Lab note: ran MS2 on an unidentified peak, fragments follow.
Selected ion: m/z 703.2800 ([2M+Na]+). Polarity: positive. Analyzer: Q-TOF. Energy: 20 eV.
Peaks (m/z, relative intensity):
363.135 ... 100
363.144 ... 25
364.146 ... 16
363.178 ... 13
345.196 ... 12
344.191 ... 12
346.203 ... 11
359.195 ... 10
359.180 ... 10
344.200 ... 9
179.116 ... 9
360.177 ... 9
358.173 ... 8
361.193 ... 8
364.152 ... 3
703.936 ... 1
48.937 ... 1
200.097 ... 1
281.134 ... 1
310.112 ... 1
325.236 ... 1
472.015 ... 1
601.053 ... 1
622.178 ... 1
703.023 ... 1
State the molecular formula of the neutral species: C16H24N2O4S
Canonical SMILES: Cc1c(C(=O)NCC2(O)CCCCCC2)cccc1S(N)(=O)=O
